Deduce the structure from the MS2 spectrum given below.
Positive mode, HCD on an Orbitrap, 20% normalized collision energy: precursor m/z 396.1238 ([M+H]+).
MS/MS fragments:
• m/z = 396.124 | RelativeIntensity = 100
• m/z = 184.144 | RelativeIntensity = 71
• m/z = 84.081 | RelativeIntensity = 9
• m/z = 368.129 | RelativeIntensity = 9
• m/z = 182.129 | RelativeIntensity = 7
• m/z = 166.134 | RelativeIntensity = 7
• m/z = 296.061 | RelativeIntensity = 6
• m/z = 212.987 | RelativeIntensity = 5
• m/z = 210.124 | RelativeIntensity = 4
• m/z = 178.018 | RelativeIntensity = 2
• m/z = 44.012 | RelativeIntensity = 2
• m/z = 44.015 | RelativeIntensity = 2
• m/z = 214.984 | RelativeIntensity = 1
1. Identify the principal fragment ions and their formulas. 368.129 C18H24Cl2N3O+; 184.144 C9H18N3O+; 182.129 C9H16N3O+; 166.134 C9H16N3+; 84.081 C5H10N+
2. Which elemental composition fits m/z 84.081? C5H10N+
3. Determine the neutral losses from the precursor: CO (carbon monoxide) to 368.129
4. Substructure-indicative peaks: 84.081 = tetrahydropyridinium (piperidine type)
5. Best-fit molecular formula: C19H23Cl2N3O2
6. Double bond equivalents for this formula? 9
7. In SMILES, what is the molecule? O=C(C1CC1c1ccc(Cl)cc1Cl)N1CCCC(N2CCNCC2=O)C1
